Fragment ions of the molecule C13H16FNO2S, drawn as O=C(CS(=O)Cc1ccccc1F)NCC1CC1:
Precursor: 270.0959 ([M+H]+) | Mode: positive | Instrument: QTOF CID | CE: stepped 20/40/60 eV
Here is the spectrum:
high, over 30%: [109.045]
mid, 5 to 30%: [83.030 113.084 161.051]
